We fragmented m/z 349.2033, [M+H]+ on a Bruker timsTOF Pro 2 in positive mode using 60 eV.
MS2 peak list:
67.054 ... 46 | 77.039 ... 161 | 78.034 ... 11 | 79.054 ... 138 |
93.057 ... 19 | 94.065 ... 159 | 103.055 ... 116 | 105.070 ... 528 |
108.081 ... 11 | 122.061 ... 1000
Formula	C21H24N4O
Smiles	Cc1ccc(C(=O)N2CCc3c(ncn3CCc3ccccc3)C2)n1C
